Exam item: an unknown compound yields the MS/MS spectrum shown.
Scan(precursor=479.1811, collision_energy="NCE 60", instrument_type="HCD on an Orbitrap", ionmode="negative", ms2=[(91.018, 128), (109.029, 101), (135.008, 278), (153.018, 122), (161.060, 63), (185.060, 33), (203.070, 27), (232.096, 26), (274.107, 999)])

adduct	[M-H]-
neutral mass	480.1897
fragments	274.107 C15H16NO4-, 135.008 C7H3O3-, 91.018 C6H3O-
formula	C26H28N2O7
smiles	CC(=O)N1CCC2(CC1)CC(=O)c1ccc(OCC(=O)NC(Cc3ccccc3)C(=O)O)cc1O2
